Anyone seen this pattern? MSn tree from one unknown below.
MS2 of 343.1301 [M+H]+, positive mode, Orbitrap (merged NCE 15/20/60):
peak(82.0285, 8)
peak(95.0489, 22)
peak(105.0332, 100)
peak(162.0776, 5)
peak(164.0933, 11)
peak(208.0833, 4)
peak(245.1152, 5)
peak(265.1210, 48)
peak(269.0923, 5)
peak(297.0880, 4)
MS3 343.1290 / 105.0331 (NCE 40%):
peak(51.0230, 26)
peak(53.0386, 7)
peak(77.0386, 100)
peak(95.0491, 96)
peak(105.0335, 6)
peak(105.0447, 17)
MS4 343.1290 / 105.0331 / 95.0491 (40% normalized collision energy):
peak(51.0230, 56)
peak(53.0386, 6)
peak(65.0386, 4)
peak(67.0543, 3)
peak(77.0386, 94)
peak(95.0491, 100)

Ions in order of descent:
C18H19N2O5+, minus C11H14N2O4 gives C7H5O+
Provide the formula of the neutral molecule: C18H18N2O5. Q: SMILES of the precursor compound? CCOC(=O)C(Cc1ccc([N+](=O)[O-])cc1)NC(=O)c1ccccc1.
